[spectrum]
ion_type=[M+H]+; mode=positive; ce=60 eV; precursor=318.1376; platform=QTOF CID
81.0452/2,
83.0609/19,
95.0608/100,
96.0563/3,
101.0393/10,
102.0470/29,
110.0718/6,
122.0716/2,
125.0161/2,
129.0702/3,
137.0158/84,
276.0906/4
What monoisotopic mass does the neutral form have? 317.1295. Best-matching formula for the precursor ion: C17H21ClN3O+. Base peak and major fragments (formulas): 137.0158 C8H6Cl+, 102.0470 C8H6+, 95.0608 C5H7N2+. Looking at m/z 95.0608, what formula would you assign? C5H7N2+. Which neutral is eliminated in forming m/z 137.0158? C9H15N3O. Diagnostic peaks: 125.0161 = chlorobenzyl. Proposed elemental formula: C17H20ClN3O. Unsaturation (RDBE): 9. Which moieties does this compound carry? amide, benzene ring, imidazole, aryl chloride. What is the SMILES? CC1CC(C(=O)NCc2cncn2C)(c2cccc(Cl)c2)C1.
